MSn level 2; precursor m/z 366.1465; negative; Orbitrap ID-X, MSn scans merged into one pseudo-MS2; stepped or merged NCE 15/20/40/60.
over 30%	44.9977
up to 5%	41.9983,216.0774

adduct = [M+HCOO]-
neutral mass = 321.1477
formula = C19H19N3O2
smiles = O=C(NCCc1ccccc1)NCc1ccc(-c2ccco2)nc1
